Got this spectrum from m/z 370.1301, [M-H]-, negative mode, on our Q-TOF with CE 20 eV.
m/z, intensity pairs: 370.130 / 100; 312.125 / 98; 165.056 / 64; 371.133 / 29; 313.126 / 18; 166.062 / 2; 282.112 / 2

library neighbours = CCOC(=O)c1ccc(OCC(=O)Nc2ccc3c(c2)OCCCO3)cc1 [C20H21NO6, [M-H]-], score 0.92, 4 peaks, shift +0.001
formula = C20H21NO6
precursor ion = C20H20NO6-
fragments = 312.125 C18H18NO4-; 165.056 C9H9O3-
smiles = COC(=O)Cc1ccc(OCC(=O)Nc2ccc3c(c2)OCCCO3)cc1
